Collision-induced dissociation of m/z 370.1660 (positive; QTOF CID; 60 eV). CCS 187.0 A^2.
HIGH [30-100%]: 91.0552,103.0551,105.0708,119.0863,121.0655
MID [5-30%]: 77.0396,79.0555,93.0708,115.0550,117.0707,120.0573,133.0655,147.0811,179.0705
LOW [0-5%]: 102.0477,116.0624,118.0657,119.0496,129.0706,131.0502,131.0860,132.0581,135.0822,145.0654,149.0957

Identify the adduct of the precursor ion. [M+H]+
MolecularFormula: C21H23NO5
So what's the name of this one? 2-(4-{2-[(5,6-dimethyl-2,3-dihydro-1-benzofuran-2-yl)formamido]ethyl}phenoxy)acetic acid
Enter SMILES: Cc1cc2c(cc1C)OC(C(=O)NCCc1ccc(OCC(=O)O)cc1)C2
